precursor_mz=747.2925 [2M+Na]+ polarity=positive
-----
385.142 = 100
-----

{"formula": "C18H23ClN4O2", "instrument": "Bruker timsTOF Pro 2", "collision_energy": "20 eV", "ccs": "269.7"}
